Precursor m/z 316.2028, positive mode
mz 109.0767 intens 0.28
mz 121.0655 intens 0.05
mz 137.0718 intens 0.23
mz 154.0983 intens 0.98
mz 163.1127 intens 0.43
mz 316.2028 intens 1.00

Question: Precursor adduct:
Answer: [M+H]+
Question: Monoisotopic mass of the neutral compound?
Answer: 315.1947
Question: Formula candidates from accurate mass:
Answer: C11H25N9S (+0.5 ppm), C18H25N3O2 (+2.7 ppm), C12H27F2N3O4 (-4.6 ppm), C13H25F4N3O (+6.8 ppm), C13H23F2N7 (-8.8 ppm); 18 CHNOPSFCl formulas within 10 ppm
Question: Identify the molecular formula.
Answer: C18H25N3O2
Question: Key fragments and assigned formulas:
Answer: 163.1127 C11H15O+; 154.0983 C7H12N3O+; 109.0767 C6H9N2+
Question: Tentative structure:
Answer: COc1ccc(CC(C)(C)NC(=O)Cc2c(C)n[nH]c2C)cc1
Question: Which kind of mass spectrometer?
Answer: Bruker timsTOF Pro 2
Question: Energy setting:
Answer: 20 eV
Question: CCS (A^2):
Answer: 171.5
